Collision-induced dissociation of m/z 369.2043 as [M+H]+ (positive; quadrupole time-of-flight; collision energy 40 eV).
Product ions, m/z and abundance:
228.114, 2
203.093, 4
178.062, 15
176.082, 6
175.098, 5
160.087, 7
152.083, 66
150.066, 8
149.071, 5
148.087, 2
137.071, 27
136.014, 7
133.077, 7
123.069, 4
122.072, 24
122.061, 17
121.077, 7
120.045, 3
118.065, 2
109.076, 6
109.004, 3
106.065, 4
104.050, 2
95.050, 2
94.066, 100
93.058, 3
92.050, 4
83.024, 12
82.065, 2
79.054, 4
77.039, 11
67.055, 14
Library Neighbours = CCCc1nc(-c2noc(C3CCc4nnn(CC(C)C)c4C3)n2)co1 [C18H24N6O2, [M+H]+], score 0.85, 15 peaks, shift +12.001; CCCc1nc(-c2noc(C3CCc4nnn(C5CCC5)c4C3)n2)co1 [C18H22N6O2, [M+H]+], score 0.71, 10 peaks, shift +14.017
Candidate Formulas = C14H27F3N6S (+0.1 ppm), C19H24N6O2 (+2.6 ppm), C18H31F3O2S (-7.2 ppm); 53 CHNOPSFCl formulas within 10 ppm
Formula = C19H24N6O2
Precursor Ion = C19H25N6O2+
Smiles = CCCc1nc(-c2noc(C3CCc4nnn(C5CCCC5)c4C3)n2)co1
